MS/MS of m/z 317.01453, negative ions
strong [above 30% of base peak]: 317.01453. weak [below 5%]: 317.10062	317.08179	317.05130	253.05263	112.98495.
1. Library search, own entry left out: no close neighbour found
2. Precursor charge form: [M-H]-
3. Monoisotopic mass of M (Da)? 318.0230
4. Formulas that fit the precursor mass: C16H3F5N2 (+0.5 ppm), C9H11F4N2O2PS (+1.0 ppm), C12H15Cl2F3S (-1.7 ppm), C15H11ClN2O2S (-3.7 ppm), C8H10F4N4OS2 (-4.4 ppm); 42 CHNOPSFCl formulas within 5 ppm
5. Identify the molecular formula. C15H11ClN2O2S
6. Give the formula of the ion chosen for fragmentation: C15H10ClN2O2S-
7. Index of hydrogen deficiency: 11
8. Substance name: 4-chloro-N-pyridin-3-ylnaphthalene-1-sulfonamide
9. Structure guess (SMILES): O=S(=O)(Nc1cccnc1)c1ccc(Cl)c2ccccc12
10. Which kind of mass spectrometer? Orbitrap ID-X
11. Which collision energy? NCE 20%
